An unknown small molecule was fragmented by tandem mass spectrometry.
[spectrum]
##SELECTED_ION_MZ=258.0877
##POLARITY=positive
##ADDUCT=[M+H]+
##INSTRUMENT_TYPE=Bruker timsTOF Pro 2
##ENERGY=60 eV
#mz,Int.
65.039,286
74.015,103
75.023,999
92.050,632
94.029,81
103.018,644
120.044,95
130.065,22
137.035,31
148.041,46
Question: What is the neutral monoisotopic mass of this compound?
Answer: 257.0800
Question: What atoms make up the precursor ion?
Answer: C13H12N3O3+
Question: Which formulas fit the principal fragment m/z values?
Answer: 120.044 C7H6NO+, 103.018 C7H3O+, 92.050 C6H6N+, 75.023 C6H3+, 74.015 C6H2+
Question: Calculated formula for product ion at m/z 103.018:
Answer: C7H3O+
Question: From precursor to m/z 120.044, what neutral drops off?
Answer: C6H6N2O2
Question: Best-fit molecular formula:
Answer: C13H11N3O3
Question: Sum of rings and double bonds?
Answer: 10
Question: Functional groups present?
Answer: amide, phenol, benzene ring, pyridine
Question: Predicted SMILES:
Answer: NC(=O)c1cccc(C(=O)Nc2ncccc2O)c1
Question: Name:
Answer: N1-(3-hydroxypyridin-2-yl)benzene-1,3-dicarboxamide
